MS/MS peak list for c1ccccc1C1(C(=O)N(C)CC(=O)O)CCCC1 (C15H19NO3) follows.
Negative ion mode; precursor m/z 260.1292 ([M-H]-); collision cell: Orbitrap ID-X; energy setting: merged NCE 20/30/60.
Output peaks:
Strong (>30%): 260.129 216.139
Medium (5-30%): 146.061 201.115 111.081
Weak (<5%): 91.055 159.117
